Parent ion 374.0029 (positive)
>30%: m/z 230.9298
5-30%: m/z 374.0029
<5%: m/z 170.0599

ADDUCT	[M+H]+
FORMULA	C17H12INO
GROUPS	ketone; benzene ring
SMILES	O=C(c1ccc(I)cc1)c1c[nH]cc1-c1ccccc1
INSTRUMENT	Orbitrap ID-X
COLLISION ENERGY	NCE 20%
